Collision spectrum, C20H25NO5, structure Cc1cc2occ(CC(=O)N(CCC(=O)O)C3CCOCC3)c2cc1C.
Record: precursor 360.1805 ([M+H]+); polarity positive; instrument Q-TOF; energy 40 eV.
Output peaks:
102.055/9 (C4H8NO2+);114.092/13 (C6H12NO+);159.081/100 (C11H11O+);173.097/23;174.109/18;187.076/11 (C12H11O2+);199.076/18 (C13H11O2+);216.102/6 (C13H14NO2+)
